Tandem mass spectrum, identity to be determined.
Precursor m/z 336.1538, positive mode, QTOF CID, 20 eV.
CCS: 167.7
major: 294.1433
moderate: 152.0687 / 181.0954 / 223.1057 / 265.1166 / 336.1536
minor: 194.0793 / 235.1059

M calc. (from [M+H]+): 336.1538 - 1.0073 = 335.1465 Da
Mass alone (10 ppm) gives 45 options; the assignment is C14H20F3N3O3, error +2.5 ppm, RDBE 5.
Here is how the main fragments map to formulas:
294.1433 C12H19F3N3O2+, loss of ketene (C2H2O)
265.1166 C11H16F3N2O2+, loss of C3H5NO
223.1057 C9H14F3N2O+, loss of C5H7NO2
181.0954 C7H12F3N2+, loss of C7H9NO3
152.0687 C6H9F3N+, loss of C8H12N2O3
Fragment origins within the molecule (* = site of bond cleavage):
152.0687 *C1CCC(C(F)(F)F)N(*)C1
So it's CC(=O)N1CC(C(=O)NC2CCC(C(F)(F)F)N(C(C)=O)C2)C1, which fits C14H20F3N3O3.
